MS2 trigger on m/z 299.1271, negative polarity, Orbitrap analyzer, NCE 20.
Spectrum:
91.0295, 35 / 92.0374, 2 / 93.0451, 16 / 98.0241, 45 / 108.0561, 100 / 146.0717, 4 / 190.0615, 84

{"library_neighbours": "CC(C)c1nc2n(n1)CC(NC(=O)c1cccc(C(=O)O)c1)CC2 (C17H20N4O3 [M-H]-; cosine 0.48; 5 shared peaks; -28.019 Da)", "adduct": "[M-H]-", "candidate_formulas": "C9H19F3N6S (-0.1 ppm), C11H17FN6O3 (-0.8 ppm), C11H25O7P (+2.0 ppm), C14H16N6O2 (+3.0 ppm); 16 CHNOPSFCl formulas within 5 ppm", "formula": "C14H16N6O2", "precursor_ion": "C14H15N6O2-", "fragments": "190.0615 C9H8N3O2-, 146.0717 C8H8N3-, 108.0561 C5H6N3-, 98.0241 C4H4NO2-, 93.0451 C5H5N2-, 91.0295 C5H3N2-", "name": "N'1,N'4-bis(1H-pyrrol-2-ylmethylene)succinohydrazide", "smiles": "O=C(CCC(=O)NN=Cc1ccc[nH]1)NN=Cc1ccc[nH]1"}
